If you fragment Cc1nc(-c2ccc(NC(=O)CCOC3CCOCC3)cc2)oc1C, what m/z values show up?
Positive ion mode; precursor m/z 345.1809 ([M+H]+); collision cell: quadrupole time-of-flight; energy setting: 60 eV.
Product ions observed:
# Dominant (over 30%)
189.103,187.087,120.045,119.061,92.050
# Intermediate (5 to 30%)
215.081,190.087,188.095,161.084,146.084,146.024,145.076
